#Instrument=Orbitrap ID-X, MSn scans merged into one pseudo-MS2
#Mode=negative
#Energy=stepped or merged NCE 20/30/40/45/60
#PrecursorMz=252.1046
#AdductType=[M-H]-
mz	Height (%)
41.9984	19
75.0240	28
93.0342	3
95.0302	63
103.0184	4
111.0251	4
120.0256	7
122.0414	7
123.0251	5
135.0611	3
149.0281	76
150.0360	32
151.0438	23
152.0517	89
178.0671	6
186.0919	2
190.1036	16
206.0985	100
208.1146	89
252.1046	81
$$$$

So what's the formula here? C13H16FNO3. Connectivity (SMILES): CCC(C)N(CC(=O)O)C(=O)c1ccc(F)cc1.
